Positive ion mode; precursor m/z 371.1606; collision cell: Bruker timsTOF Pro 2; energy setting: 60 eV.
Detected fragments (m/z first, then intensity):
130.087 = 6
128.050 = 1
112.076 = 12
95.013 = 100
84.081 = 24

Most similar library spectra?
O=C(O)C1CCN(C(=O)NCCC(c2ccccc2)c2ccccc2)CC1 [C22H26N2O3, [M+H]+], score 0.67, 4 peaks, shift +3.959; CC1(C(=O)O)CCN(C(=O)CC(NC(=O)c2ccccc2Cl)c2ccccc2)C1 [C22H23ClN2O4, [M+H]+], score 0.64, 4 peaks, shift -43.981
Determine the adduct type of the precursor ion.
[M+H]+
From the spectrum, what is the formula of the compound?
C20H22N2O5
What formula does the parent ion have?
C20H23N2O5+
Fragmentation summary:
112.076 C6H10NO+, 95.013 C5H3O2+, 84.081 C5H10N+
Which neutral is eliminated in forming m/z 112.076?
C14H13NO4
Molecular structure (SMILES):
c1coc(C(=O)NC(Cc2ccccc2)C(=O)N2CCCC(C(=O)O)C2)c1
Structure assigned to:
1-{2-[(furan-2-yl)formamido]-3-phenylpropanoyl}piperidine-3-carboxylic acid
